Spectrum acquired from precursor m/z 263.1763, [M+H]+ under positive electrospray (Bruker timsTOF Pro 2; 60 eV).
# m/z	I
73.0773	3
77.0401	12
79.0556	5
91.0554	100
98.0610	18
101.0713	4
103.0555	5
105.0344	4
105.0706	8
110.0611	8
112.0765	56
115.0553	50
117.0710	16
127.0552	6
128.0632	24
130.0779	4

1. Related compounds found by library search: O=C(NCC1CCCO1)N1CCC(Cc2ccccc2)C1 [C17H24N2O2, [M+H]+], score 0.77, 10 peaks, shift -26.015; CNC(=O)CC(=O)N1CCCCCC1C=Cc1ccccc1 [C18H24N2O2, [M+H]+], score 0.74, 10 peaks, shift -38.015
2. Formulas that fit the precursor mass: C12H23FN2O3 (-0.9 ppm), C13H27O3P (-2.9 ppm), C15H22N2O2 (+3.4 ppm), C14H27ClO2 (-3.6 ppm), C12H26N2O2S (-9.4 ppm); 8 CHNOPSFCl formulas within 10 ppm
3. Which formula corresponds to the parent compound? C15H22N2O2
4. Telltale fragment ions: 91.0554 = benzyl/tropylium, 77.0401 = phenyl
5. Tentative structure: CN(CCN)C(=O)C1CCCOC1c1ccccc1
